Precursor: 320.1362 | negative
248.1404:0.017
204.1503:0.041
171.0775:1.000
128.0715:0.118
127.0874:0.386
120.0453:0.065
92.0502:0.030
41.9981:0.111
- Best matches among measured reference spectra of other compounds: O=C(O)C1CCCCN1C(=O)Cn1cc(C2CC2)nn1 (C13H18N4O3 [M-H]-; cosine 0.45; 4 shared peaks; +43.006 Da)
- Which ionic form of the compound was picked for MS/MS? [M-H]-
- Top-ranked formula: C14H19N5O4
- What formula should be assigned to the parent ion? C14H18N5O4-
- Peak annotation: 171.0775 C7H11N2O3-; 128.0715 C6H10NO2-; 127.0874 C6H11N2O-; 120.0453 C7H6NO-; 41.9981 CNO-
- Motif-indicating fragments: 41.9981 = cyanate
- SMILES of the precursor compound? [N-]=[N+]=Nc1ccccc1COC(=O)NCCCCC(N)C(=O)O
- Which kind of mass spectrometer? Orbitrap ID-X
- CE: NCE 20
